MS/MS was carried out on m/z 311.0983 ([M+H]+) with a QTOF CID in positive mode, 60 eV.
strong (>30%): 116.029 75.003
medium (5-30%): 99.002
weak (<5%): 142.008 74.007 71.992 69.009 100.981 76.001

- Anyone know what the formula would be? C13H15FN4O2S
- How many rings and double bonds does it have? 8
- Does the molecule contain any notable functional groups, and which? urea; benzene ring; aryl fluoride
- Structure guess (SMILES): Cc1nnc(NC(=O)NCC(C)Oc2ccccc2F)s1
